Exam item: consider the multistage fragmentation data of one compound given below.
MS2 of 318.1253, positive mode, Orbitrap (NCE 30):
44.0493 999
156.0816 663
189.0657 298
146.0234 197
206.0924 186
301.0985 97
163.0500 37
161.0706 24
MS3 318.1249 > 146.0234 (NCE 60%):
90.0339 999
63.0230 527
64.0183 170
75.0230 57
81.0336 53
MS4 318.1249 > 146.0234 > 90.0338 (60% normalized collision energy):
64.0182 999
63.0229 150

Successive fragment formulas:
C16H17FN3O3+ -(C8H13FN2O)-> C8H4NO2+ -(C2O2)-> C6H4N+
ADDUCT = [M+H]+
FORMULA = C16H16FN3O3
SMILES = NC(=O)c1cccc(NC(=O)NCCOc2ccc(F)cc2)c1
